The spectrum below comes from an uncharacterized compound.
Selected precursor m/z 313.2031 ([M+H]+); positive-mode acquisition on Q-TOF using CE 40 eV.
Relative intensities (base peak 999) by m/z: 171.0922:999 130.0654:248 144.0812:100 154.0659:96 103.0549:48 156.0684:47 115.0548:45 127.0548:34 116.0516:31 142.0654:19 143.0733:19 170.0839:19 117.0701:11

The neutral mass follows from [M+H]+ as 313.2031 - 1.0073 = 312.1958 Da.
How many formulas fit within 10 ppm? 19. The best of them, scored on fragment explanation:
C18H24N4O +2.6 ppm, 98%
C8H22F2N10O +3.9 ppm, 92%
C10H28N6O3S +4.7 ppm, 68%
C11H21FN10 +7.5 ppm, 31%
Fragment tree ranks C18H24N4O first (+2.6 ppm, RDBE 9).
Peak-by-peak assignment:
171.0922 C11H11N2+, loss of C7H14N2O
156.0684 C10H8N2+, loss of C8H17N2O
154.0659 C11H8N+, loss of C7H17N3O
ID: Cn1cc(CN(CC(N)=O)C2CCCC2)c(-c2ccccc2)n1  FORMULA: C18H24N4O
